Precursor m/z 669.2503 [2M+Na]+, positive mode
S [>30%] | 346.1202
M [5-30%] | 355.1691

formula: C15H21N3O3S
instrument: Bruker timsTOF Pro 2
collision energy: 40 eV
ccs: 270.0
